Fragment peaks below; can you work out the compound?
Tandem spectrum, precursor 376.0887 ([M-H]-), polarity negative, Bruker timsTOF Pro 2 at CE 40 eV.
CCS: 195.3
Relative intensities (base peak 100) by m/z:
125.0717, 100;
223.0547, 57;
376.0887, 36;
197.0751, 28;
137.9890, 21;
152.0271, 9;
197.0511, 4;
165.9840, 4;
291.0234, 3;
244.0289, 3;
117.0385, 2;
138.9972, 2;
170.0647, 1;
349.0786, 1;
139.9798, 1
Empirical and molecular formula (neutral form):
C18H20ClN3O2S
Elucidated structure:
CC(C)(C)C(=O)Nc1nc(CC(=O)N2CCc3c(Cl)cccc32)cs1
